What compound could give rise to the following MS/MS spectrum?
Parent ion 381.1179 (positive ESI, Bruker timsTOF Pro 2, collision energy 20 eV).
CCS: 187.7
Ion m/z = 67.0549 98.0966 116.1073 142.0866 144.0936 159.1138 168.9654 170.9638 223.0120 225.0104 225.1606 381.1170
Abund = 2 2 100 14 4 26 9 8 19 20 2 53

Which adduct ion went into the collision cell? [M+H]+. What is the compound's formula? C18H25BrN2O2. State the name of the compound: N-[(4-bromophenyl)(cyclobutyl)methyl]-4-(hydroxymethyl)piperidine-1-carboxamide. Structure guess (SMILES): O=C(NC(c1ccc(Br)cc1)C1CCC1)N1CCC(CO)CC1.
